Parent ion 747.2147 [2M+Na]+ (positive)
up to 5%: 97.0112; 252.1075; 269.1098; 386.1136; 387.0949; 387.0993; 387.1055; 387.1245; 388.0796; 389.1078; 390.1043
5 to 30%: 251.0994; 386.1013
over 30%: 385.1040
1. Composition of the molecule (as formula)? C15H23FN2O3S2
2. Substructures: amide; sulfone; tertiary amine; pyrrolidine; thiophene
3. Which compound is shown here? 2-(ethanesulfonyl)-N-{[(2S,4S)-4-fluoro-1-[(thiophen-2-yl)methyl]pyrrolidin-2-yl]methyl}-N-methylacetamide
4. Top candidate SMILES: CCS(=O)(=O)CC(=O)N(C)CC1CC(F)CN1Cc1cccs1
5. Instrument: Bruker timsTOF Pro 2
6. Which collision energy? 40 eV
